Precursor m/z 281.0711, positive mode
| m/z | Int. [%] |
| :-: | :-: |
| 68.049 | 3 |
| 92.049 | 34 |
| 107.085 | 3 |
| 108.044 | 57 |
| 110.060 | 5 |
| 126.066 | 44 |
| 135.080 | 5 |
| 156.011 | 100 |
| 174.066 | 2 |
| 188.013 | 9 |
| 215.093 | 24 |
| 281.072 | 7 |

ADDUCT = [M+H]+
FORMULA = C11H12N4O3S
FRAGMENTS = 156.011 C6H6NO2S+; 126.066 C5H8N3O+; 92.049 C6H6N+
CLASS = Benzene and substituted derivatives / Benzenesulfonamides
GROUPS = methoxy; aniline nitrogen; sulfonamide; benzene ring; pyrimidine
SMILES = COc1cc(NS(=O)(=O)c2ccc(N)cc2)ncn1
NAME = sulfamonomethoxine
INSTRUMENT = Orbitrap ID-X
COLLISION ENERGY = NCE 30
